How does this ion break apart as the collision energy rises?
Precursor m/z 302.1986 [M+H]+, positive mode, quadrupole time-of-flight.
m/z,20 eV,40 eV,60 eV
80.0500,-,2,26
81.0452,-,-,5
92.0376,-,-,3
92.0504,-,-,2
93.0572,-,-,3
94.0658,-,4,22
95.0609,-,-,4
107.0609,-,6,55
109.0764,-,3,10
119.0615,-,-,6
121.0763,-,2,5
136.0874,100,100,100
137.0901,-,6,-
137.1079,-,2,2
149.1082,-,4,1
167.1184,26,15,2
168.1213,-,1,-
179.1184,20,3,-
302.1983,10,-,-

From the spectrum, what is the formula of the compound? C16H23N5O
Structure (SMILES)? CCn1cc(C2OCCC2CNc2ncc(C)c(C)n2)cn1
